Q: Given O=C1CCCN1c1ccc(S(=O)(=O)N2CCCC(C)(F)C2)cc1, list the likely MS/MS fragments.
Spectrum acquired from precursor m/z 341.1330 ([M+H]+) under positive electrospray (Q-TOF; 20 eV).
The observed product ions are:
dominant, > 30 %: m/z 341.134 [C16H22FN2O3S+]	224.038 [C10H10NO3S+]
intermediate, 5–30 %: m/z 321.127 [C16H21N2O3S+]	176.071	160.076	98.097 [C6H12N+]
minor, ≤ 5 %: m/z 188.083	116.088 [C6H11FN+]
CCS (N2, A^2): 177.8
